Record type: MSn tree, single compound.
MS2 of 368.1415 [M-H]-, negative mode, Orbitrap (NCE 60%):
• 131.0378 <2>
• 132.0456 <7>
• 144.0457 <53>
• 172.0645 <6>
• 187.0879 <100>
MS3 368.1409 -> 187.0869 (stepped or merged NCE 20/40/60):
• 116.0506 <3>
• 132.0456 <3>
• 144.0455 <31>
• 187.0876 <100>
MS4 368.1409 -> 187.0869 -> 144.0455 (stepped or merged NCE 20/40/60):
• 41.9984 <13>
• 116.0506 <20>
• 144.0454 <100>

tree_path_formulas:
C20H19FN3O3- -(C9H8FNO2)-> C11H11N2O- -(C2H5N)-> C9H6NO-
Formula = C20H20FN3O3
Smiles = COc1cc(F)cc(CNC(=O)N2CCC3(C2)C(=O)Nc2ccccc23)c1
